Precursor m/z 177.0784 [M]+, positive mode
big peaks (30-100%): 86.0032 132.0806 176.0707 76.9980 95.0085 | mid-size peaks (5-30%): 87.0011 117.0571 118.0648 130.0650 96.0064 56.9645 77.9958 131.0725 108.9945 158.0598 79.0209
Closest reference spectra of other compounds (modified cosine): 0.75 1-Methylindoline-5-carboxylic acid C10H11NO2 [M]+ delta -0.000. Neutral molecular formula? C10H11NO2. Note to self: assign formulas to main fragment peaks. 176.0707 C10H10NO2+; 132.0806 C9H10N+; 130.0650 C9H8N+; 118.0648 C8H8N+; 117.0571 C8H7N+. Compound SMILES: O=C(O)c1ccc2c(c1)CCCN2. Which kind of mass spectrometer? Orbitrap ID-X. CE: NCE 45.
